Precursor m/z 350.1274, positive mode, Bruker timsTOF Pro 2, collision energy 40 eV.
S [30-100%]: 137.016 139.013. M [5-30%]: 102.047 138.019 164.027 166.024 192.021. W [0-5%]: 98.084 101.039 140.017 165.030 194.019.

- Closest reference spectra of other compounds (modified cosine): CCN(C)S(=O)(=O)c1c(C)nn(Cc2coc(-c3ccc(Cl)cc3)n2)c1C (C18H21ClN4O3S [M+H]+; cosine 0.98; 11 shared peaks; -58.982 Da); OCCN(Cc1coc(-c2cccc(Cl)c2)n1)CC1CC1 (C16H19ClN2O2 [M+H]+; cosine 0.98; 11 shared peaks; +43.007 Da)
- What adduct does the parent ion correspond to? [M+H]+
- Possible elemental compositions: C17H20ClN3O3 (+2.3 ppm), C15H24FNO3S2 (+5.6 ppm), C12H20ClF4N3O2 (+6.0 ppm), C17H23Cl2F2N (+7.3 ppm); 81 CHNOPSFCl formulas within 10 ppm
- MolecularFormula: C17H20ClN3O3
- Formula, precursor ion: C17H21ClN3O3+
- Unsaturation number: 9
- Structure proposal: COCC(=O)N1CCN(Cc2coc(-c3cccc(Cl)c3)n2)CC1
- Title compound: 1-(4-{[2-(3-chlorophenyl)-1,3-oxazol-4-yl]methyl}piperazin-1-yl)-2-methoxyethan-1-one
